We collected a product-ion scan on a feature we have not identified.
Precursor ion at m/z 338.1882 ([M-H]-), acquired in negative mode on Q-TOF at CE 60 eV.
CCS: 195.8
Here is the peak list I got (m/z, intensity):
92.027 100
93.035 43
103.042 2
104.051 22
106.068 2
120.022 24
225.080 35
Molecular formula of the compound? C20H25N3O2. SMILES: CCN1CCN(Cc2ccc(NC(=O)c3ccccc3O)cc2)CC1.
